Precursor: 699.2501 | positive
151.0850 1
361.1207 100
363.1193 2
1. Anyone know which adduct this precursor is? [2M+Na]+
2. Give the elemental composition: C16H22N2O4S
3. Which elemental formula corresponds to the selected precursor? C32H44N4NaO8S2+
4. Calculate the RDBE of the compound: 7
5. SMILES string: Cc1ccc(S(=O)(=O)CC(=O)NC2CCCCNC2=O)cc1C
6. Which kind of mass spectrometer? Bruker timsTOF Pro 2
7. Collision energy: stepped 20/40/60 eV
8. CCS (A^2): 266.3
